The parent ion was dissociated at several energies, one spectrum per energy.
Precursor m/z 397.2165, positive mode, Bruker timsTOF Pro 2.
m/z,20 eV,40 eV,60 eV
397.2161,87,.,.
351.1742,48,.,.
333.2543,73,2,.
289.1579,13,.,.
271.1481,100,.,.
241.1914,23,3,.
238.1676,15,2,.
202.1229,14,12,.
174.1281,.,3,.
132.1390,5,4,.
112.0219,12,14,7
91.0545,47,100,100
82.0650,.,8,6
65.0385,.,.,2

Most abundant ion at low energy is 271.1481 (C13H23N2O2S+); at high energy it is 91.0545 (C7H7+).
Question: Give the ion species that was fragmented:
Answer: [M+H]+
Question: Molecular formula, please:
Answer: C20H32N2O4S
Question: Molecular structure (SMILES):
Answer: CCOCC(NC(=O)C1CCN(S(=O)(=O)Cc2ccccc2)CC1)C(C)C
